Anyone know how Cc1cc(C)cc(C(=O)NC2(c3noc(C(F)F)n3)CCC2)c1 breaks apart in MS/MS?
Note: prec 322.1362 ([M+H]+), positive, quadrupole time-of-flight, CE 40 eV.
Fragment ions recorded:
77.039 (0.06)
79.055 (0.07)
103.055 (0.06)
105.070 (0.70) C8H9+
133.065 (1.00) C9H9O+
CCS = 249.5
